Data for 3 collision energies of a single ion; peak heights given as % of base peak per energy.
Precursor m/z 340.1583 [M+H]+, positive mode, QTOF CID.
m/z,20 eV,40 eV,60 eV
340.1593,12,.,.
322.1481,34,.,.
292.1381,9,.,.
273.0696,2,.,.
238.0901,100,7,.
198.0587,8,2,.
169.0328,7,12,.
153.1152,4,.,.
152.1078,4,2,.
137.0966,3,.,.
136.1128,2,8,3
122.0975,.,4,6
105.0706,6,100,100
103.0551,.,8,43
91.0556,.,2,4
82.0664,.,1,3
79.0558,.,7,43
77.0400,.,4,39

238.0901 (C12H16NO2S+) is most intense at low collision energy but is overtaken by 105.0706 (C8H9+) at high collision energy.
{"formula": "C17H25NO4S", "smiles": "CCc1ccccc1S(=O)(=O)N1CCCC1C1COCCC1O"}
